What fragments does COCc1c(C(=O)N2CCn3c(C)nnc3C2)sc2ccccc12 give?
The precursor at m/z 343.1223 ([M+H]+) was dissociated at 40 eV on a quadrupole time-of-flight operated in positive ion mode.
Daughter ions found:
Mz 311.0973 relInt 35, Mz 283.1022 relInt 8, Mz 283.0758 relInt 6, Mz 282.0707 relInt 8, Mz 268.0547 relInt 53, Mz 256.0548 relInt 8, Mz 255.0473 relInt 17, Mz 240.0569 relInt 7, Mz 216.0480 relInt 8, Mz 186.0376 relInt 8, Mz 175.0219 relInt 100, Mz 147.0271 relInt 24
